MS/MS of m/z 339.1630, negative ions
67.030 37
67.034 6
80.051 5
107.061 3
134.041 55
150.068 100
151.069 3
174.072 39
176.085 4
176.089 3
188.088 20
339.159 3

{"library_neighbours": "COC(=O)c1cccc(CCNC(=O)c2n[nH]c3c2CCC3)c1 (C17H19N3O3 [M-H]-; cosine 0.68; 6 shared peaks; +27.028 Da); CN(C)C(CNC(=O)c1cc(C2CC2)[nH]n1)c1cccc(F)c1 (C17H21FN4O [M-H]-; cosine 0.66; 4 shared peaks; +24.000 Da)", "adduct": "[M-H]-", "formula": "C19H21FN4O", "smiles": "c12cc(F)ccc1c(C(C)(C)CNC(=O)c1ccnn1C1CC1)c[nH]2", "instrument": "Bruker timsTOF Pro 2", "collision_energy": "40 eV", "ccs": "176.8"}
